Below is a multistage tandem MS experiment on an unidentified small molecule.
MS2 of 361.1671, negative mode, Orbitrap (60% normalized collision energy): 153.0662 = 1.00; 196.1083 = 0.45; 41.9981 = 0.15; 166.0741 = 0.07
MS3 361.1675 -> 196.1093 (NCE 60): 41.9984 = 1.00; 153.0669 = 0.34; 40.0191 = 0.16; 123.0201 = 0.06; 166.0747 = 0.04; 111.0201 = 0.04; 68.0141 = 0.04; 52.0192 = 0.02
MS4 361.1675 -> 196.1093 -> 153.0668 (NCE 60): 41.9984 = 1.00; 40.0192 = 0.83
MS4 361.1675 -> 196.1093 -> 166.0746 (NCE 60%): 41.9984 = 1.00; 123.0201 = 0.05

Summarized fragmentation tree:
C18H22FN4O3- -(C9H8FNO)-> C9H14N3O2- -(C2H5N)-> C7H9N2O2-
C18H22FN4O3- -(C9H8FNO)-> C9H14N3O2- -(CH4N)-> C8H10N2O2-
- Precursor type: [M-H]-
- Give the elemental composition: C18H23FN4O3
- Resolved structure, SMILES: C1CN(C(=O)Nc2ccc(CC)c(F)c2)CC12NC(=O)N(C(C)C)C2=O
